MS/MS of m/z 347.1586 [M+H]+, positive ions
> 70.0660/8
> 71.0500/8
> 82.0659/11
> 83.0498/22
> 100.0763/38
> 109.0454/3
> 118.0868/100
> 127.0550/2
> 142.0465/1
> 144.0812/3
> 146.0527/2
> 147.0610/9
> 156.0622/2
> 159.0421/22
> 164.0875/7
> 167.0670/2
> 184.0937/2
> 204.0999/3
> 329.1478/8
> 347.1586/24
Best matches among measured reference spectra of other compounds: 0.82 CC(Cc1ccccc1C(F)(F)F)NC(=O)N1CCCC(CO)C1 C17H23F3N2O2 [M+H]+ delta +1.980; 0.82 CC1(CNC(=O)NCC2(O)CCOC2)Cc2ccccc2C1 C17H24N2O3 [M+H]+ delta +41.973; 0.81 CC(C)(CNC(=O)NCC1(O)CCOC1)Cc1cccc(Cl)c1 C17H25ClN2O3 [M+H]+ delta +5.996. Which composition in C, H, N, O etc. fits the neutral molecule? C16H21F3N2O3. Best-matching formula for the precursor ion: C16H22F3N2O3+. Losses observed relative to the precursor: H2O (water) to 329.1478. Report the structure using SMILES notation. c1(CC(C)NC(=O)NCC2(O)CCOC2)ccccc1C(F)(F)F. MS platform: Bruker timsTOF Pro 2. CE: stepped 20/40/60 eV. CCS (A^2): 172.7.
